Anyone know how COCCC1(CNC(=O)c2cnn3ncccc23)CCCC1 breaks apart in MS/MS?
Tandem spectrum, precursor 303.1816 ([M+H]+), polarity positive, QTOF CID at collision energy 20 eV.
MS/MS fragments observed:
109.1019 2 C8H13+
120.0566 7 C6H6N3+
146.0358 100 C7H4N3O+
152.1080 3 C9H14NO+
163.0623 5 C7H7N4O+
271.1556 65 C15H19N4O+
303.1822 36 C16H23N4O2+
